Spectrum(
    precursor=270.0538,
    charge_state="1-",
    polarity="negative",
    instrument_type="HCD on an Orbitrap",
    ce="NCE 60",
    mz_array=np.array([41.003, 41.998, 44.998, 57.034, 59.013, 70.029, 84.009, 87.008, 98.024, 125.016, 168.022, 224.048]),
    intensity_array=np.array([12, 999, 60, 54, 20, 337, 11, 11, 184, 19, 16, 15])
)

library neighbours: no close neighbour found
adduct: [M-H]-
formula: C12H14ClNO4
fragments: 98.024 C4H4NO2-; 70.029 C3H4NO-; 57.034 C3H5O-; 44.998 CHO2-; 41.998 CNO-
diagnostic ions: 59.013 = acetate or sugar cross-ring ion; 41.998 = cyanate
smiles: Cc1ccc(C(=O)NCC(C)(O)C(=O)O)cc1Cl
name: 3-[(3-chloro-4-methylphenyl)formamido]-2-hydroxy-2-methylpropanoic acid
